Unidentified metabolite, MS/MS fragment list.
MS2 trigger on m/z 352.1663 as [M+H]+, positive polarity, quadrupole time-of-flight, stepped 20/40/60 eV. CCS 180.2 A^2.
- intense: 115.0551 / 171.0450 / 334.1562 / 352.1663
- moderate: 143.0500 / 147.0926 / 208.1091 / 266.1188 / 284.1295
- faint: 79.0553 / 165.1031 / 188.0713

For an [M+H]+ ion, the uncharged species has mass 352.1663 - 1.0073 = 351.1590 Da.
Formula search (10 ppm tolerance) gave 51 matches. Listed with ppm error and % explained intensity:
C13H21N9OS +0.1 ppm, 100%
C20H21N3O3 +2.1 ppm, 100%
C15H22ClN7O +4.5 ppm, 100%
C14H22N7O2P +5.0 ppm, 100%
C13H18FN9O2 +6.5 ppm, 100%
Coverage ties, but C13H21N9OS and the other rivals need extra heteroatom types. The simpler C20H21N3O3 is right (+2.1 ppm; RDBE 12).
Interpretation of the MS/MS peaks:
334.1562 C20H20N3O2+, loss of water (H2O)
284.1295 C17H18NO3+, loss of C3H4N2
208.1091 C10H14N3O2+, loss of C10H8O
171.0450 C11H7O2+, loss of C9H15N3O
115.0551 C9H7+, loss of C11H15N3O3
Bond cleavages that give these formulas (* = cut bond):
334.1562 *C1CC(Cn2cccn2)CC1NC(=O)c1occc1-c1ccccc1
284.1295 *CC1CC(O)C(NC(=O)c2occc2-c2ccccc2)C1
208.1091 *C(=O)NC1CC(Cn2cccn2)CC1O
171.0450 *C(=O)c1occc1-c1ccccc1
Note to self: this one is O=C(NC1CC(Cn2cccn2)CC1O)c1occc1-c1ccccc1, C20H21N3O3.
Positional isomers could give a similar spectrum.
